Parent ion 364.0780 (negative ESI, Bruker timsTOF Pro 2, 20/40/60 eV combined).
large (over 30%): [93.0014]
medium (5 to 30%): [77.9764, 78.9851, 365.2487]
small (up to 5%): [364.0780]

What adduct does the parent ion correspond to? [M-H]-. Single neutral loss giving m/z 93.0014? C16H14ClNO. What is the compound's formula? C18H20ClNO3S. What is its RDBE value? 9. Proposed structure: O=C(CS(=O)(=O)CCCc1ccccc1)NCc1ccc(Cl)cc1.
